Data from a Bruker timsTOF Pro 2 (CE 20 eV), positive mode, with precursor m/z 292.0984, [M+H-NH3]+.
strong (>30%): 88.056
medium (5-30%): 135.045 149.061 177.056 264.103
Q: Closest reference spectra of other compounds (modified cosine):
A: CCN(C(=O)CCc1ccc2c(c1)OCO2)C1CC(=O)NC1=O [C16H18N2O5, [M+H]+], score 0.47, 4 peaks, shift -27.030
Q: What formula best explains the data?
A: C15H17FN2O4
Q: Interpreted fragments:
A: 264.103 C14H15FNO3+; 88.056 C4H7FN+
Q: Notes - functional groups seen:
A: amide; benzene ring; pyrrolidine
Q: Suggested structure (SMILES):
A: c12cccc(CCC(=O)N3CC(F)CC3C(N)=O)c1OCO2
Q: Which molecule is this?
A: (2S,4R)-1-[3-(1,3-dioxaindan-4-yl)propanoyl]-4-fluoropyrrolidine-2-carboxamide
